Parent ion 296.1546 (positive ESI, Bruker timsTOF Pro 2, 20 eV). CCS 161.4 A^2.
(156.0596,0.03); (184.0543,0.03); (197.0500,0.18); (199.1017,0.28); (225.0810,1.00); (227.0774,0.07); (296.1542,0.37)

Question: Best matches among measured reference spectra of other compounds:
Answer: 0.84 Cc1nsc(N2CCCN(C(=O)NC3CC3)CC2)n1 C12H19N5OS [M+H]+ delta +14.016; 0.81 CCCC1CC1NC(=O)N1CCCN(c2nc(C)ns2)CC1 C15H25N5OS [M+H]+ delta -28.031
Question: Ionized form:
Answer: [M+H]+
Question: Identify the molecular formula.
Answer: C13H21N5OS
Question: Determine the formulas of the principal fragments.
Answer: 225.0810 C9H13N4OS+; 199.1017 C8H15N4S+; 197.0500 C7H9N4OS+; 156.0596 C6H10N3S+
Question: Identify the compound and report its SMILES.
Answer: Cc1nsc(N2CCCN(C(=O)NC3CC3C)CC2)n1
Question: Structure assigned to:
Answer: 4-(3-methyl-1,2,4-thiadiazol-5-yl)-N-(2-methylcyclopropyl)-1,4-diazepane-1-carboxamide
